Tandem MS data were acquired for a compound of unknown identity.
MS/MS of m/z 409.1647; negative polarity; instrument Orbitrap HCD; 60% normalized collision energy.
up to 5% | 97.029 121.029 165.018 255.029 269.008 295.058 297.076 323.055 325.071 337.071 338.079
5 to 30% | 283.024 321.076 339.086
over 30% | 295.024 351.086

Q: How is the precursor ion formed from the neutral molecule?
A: [M-H]-
Q: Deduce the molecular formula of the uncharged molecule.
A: C24H26O6
Q: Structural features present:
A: phenol, methoxy, benzene ring, prenyl
Q: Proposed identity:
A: 1-Isomangostin
Q: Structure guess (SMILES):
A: c1(O)cc2oc3cc(O)c(OC)c(CC=C(C)C)c3c(=O)c2c2c1CCC(C)(C)O2
Q: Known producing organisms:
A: Garcinia mangostana
